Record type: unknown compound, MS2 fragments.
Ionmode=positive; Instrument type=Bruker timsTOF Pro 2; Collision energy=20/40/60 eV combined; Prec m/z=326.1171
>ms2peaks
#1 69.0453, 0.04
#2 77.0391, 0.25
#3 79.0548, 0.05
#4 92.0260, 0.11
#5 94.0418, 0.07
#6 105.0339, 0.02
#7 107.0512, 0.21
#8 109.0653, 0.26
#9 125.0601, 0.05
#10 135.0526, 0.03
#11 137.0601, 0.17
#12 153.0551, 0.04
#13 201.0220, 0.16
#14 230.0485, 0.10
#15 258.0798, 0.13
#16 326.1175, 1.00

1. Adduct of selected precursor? [M+H]+
2. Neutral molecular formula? C14H19N3O4S
3. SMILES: c1(OC)ccc(OC)cc1S(=O)(=O)NCCCn1ccnc1
